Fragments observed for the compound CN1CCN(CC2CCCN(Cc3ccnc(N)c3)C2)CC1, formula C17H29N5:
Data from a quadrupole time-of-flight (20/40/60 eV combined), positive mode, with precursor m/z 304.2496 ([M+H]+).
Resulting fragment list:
strong (>30%): 150.1032 [C8H12N3+] 204.1500 [C12H18N3+] 304.2502 [C17H30N5+]
medium (5-30%): 70.0660 [C4H8N+] 80.0502 [C5H6N+] 107.0610 [C6H7N2+] 113.1077 [C6H13N2+] 121.0767 [C7H9N2+]
Ion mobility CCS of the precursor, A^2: 168.1
